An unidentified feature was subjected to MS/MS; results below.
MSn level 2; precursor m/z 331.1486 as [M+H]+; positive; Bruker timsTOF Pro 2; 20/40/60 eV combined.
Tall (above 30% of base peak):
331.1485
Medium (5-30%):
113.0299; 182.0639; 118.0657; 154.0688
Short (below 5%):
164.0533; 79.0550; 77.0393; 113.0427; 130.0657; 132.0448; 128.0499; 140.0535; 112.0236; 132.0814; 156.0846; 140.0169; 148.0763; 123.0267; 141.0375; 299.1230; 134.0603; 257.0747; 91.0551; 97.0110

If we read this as [M+H]+, the neutral should be 331.1486 - 1.0073 = 330.1413 Da.
The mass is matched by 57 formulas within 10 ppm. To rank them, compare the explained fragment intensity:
C18H22N2O2S +3.4 ppm, 97%
C15H23FN2O3S -0.1 ppm, 95%
C13H23ClN6S +6.0 ppm, 91%
C15H26N2O2S2 -6.8 ppm, 84%
Rather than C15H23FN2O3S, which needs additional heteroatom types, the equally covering C18H22N2O2S is selected (+3.4 ppm, RDBE 9).
Top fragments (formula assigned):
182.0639 C9H12NOS+, loss of C9H11NO
164.0533 C9H10NS+, loss of C9H13NO2
154.0688 C8H12NS+, loss of C10H11NO2
130.0657 C9H8N+, loss of C9H15NO2S
118.0657 C8H8N+, loss of C10H15NO2S
113.0299 C5H7NS+, loss of C13H16NO2
79.0550 C6H7+, loss of C12H16N2O2S
77.0393 C6H5+, loss of C12H18N2O2S; phenyl
Compound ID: {1-[2-methyl-4-(2-methylpropyl)-1,3-thiazole-5-carbonyl]-2,3-dihydro-1H-indol-3-yl}methanol; molecular formula C18H22N2O2S; SMILES Cc1nc(CC(C)C)c(C(=O)N2CC(CO)c3ccccc32)s1
